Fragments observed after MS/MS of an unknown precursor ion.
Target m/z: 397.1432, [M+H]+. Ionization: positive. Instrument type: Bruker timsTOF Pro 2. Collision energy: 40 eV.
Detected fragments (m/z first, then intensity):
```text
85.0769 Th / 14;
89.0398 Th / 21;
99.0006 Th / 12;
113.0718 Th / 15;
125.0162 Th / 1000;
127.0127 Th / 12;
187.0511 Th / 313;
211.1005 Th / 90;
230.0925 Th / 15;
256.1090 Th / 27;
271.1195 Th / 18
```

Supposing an [M+H]+ ion, M works out to 397.1432 - 1.0073 = 396.1359 Da.
How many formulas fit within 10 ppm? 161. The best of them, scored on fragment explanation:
C16H18F2N6O4 +0.4 ppm, 100%
C11H24N8O4S2 -0.7 ppm, 100%
C18H24N2O6S +1.1 ppm, 100%
C21H21ClN4O2 +1.6 ppm, 100%
C21H21ClN4O2 and C16H18F2N6O4 tie on the fragments. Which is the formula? C21H21ClN4O2 (+1.6 ppm, RDBE 13).
Consistent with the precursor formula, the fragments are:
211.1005 C11H16ClN2+, loss of C10H6N2O2
125.0162 C7H6Cl+, loss of C14H16N4O2; chlorobenzyl
So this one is 3-{4-[(4-chlorophenyl)methyl]piperazine-1-carbonyl}-1-phenyl-1H-pyrazol-4-ol, C21H21ClN4O2, with SMILES O=C(c1nn(-c2ccccc2)cc1O)N1CCN(Cc2ccc(Cl)cc2)CC1.
